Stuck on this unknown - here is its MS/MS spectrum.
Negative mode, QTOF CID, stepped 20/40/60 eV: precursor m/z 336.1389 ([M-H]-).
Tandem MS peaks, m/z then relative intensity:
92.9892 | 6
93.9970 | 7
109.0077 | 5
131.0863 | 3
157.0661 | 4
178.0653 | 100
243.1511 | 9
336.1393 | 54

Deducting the [M-H]- adduct from the precursor gives 336.1389 + 1.0073 = 337.1462 Da.
There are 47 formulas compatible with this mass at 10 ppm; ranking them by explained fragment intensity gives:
C16H23N3O3S +0.5 ppm, 100%
C10H24N7O2PS +3.5 ppm, 100%
C9H20FN9O2S +5.1 ppm, 100%
Tie-break: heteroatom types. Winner C16H23N3O3S (+0.5 ppm, RDBE 7); runner-up C10H24N7O2PS needs more element kinds.
Which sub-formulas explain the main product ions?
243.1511 C15H19N2O-, loss of CH3NO2S
178.0653 C5H12N3O2S-, loss of C11H10O
157.0661 C11H9O-, loss of C5H13N3O2S
131.0863 C10H11-, loss of C6H11N3O3S
109.0077 CH5N2O2S-, loss of C15H17NO
93.9970 CH4NO2S-, loss of C15H18N2O
92.9892 CH3NO2S-, loss of C15H19N2O
Proposed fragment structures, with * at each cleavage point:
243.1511 *N1CCN(C(=O)Cc2ccc3c(c2)CCC3)CC1
178.0653 *N1CCN(S(=O)(=O)NC)CC1
157.0661 *C(=O)Cc1ccc2c(c1)CCC2
131.0863 *Cc1ccc2c(c1)CCC2
Candidate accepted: CNS(=O)(=O)N1CCN(C(=O)Cc2ccc3c(c2)CCC3)CC1, C16H23N3O3S.
